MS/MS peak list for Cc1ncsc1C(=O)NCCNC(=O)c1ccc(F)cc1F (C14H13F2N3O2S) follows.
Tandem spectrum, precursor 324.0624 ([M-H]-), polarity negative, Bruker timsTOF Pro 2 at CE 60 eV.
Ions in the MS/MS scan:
70.9969 (100), 73.0088 (3, C6H-), 93.0150 (59, C6H2F-), 98.0068 (16, C4H4NS-), 113.0212 (4, C6H3F2-), 135.0353 (10), 185.0365 (4, C10H5N2O2-)
CCS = 170.8
